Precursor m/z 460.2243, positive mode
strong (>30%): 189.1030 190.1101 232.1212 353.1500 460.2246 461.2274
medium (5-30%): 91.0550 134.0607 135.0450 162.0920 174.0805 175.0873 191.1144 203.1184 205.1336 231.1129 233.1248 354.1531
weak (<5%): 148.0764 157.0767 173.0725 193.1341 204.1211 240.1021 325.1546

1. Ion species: [M+H]+
2. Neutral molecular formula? C27H29N3O4
3. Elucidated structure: COc1ccccc1N1CCN(C(=O)COc2ccccc2C(=O)NCc2ccccc2)CC1
4. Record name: N-benzyl-2-{2-[4-(2-methoxyphenyl)piperazin-1-yl]-2-oxoethoxy}benzamide
5. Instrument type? Bruker timsTOF Pro 2
6. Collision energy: 20/40/60 eV combined
7. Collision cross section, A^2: 217.7
